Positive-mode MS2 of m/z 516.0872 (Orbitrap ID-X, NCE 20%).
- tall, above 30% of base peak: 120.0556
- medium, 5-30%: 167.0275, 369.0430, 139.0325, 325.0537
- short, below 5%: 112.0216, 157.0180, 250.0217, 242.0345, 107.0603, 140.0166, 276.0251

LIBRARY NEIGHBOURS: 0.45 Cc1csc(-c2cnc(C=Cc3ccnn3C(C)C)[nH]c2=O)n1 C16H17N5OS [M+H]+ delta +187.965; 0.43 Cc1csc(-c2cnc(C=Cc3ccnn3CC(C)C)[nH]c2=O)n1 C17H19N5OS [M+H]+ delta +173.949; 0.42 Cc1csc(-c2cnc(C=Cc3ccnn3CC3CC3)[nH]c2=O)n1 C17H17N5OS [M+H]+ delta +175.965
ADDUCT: [M]+
FORMULA: C19H18N9O5S2+
CLASS: Lactams / Beta lactams
SMILES: CON=C(C(=O)NC1C(=O)N2C(C(=O)O)=C(C[n+]3ccn4ncccc43)CSC12)c1nsc(N)n1
NAME: Cefozopran
